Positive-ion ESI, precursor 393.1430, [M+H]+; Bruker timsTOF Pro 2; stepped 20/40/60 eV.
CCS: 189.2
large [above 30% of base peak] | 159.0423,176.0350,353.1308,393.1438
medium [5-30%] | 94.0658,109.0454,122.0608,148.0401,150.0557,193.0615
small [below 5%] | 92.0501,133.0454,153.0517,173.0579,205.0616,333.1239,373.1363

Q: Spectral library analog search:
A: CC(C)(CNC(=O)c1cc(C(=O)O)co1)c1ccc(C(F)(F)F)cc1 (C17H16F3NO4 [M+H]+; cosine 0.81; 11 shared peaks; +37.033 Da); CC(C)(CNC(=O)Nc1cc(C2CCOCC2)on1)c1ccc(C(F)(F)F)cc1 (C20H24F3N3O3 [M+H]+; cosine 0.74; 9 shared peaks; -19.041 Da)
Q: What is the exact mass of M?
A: 392.1348
Q: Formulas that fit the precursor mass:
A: C16H31Cl2FO3S (+0.6 ppm), C20H19F3N2O3 (+2.4 ppm), C18H18F6N2O (+8.6 ppm), C18H21FN4O3S (+9.9 ppm); 149 CHNOPSFCl formulas within 10 ppm
Q: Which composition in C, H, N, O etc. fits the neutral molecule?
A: C20H19F3N2O3
Q: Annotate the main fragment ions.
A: 353.1308 C20H18FN2O3+; 193.0615 C9H9N2O3+; 176.0350 C9H6NO3+
Q: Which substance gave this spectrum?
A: N-{2-methyl-2-[4-(trifluoromethyl)phenyl]propyl}-3-oxo-3,4-dihydro-2H-1,4-benzoxazine-6-carboxamide
Q: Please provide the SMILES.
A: c1cc(C(F)(F)F)ccc1C(C)(C)CNC(=O)c1ccc2c(c1)NC(=O)CO2
